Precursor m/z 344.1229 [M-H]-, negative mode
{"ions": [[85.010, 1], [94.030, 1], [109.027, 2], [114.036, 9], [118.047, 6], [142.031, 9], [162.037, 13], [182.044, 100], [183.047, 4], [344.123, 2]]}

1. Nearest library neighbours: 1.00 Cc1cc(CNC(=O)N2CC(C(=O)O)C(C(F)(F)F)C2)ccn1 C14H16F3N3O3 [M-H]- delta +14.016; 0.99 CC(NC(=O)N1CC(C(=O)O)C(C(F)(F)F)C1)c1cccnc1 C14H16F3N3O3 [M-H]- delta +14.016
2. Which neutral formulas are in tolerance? C15H18F3N3O3 (+0.4 ppm), C13H23F3NO4P (-4.4 ppm), C12H22F3N3O3S (-9.3 ppm); 66 CHNOPSFCl formulas within 10 ppm
3. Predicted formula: C15H18F3N3O3
4. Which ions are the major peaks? 182.044 C6H7F3NO2-, 162.037 C6H6F2NO2-, 142.031 C6H5FNO2-
5. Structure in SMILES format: Cc1cc(C)c(CNC(=O)N2CC(C(=O)O)C(C(F)(F)F)C2)cn1
6. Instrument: Bruker timsTOF Pro 2
7. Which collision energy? 20/40/60 eV combined
8. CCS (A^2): 175.1
